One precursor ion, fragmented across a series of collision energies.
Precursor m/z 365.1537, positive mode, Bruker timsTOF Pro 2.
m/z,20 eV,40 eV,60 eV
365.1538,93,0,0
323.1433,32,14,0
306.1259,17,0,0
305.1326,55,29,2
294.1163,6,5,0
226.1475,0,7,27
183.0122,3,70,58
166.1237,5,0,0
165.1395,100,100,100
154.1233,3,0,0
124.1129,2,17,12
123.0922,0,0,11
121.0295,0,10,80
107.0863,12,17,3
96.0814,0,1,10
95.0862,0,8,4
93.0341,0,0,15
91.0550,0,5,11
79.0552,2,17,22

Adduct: [M+H]+
Formula: C18H24N2O4S
Smiles: CC(=O)N1CCCC1C1CCCN1C(=O)c1ccc(S(C)(=O)=O)cc1
